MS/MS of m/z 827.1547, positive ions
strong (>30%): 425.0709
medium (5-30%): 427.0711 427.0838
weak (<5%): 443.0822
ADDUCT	[2M+Na]+
FORMULA	C17H18Cl2F2N4O
INSTRUMENT	Bruker timsTOF Pro 2
COLLISION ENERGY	40 eV
CCS	276.4
